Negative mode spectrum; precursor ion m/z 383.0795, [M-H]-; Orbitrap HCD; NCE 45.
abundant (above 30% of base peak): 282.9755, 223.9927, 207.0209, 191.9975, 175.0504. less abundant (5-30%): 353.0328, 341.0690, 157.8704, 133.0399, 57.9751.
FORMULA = C20H17ClN2O4
SMILES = C1=C(C(=O)Nc2ccc(NC(C)=O)cc2)C=COc2c1cc(Cl)cc2OC
